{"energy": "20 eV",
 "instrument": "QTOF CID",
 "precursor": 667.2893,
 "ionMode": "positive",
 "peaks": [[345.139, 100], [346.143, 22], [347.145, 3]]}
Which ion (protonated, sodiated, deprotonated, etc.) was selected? [2M+Na]+. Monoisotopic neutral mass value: 322.1493. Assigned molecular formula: C17H20F2N2O2. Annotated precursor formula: C34H40F4N4NaO4+.
